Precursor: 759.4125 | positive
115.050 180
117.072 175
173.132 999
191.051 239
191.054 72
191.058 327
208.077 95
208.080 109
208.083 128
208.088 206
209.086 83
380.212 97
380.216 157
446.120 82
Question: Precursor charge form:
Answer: [2M+H]+
Question: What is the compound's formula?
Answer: C21H25N5O2
Question: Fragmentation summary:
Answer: 208.083 C8H10N5O2+; 191.058 C8H7N4O2+; 173.132 C13H17+
Question: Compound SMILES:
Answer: CC1(C)CCc2ccccc2C(NC(=O)Cn2cnc3c(cnn3C)c2=O)C1
Question: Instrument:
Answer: Bruker timsTOF Pro 2
Question: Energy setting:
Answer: 40 eV
Question: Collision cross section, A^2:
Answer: 272.5
